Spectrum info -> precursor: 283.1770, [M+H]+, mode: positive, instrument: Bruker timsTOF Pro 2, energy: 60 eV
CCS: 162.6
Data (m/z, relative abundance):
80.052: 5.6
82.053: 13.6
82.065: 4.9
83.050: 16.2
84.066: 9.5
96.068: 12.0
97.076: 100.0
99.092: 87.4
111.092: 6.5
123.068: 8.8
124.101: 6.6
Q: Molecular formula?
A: C13H22N4O3
Q: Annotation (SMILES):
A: Cc1noc(C2CN(C(=O)CC(C)(C)O)CCN2C)n1
